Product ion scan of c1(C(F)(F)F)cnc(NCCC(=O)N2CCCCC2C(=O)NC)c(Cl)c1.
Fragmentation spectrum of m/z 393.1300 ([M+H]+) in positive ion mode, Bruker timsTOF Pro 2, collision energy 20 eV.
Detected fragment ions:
strong (>30%): 166.0868 [C9H12NO2+] 362.0884 [C15H16ClF3N3O2+]
medium (5-30%): 251.0202 [C9H7ClF3N2O+] 143.1185 [C7H15N2O+] 138.0919 393.1318 [C16H21ClF3N4O2+]
weak (<5%): 84.0812 [C5H10N+]
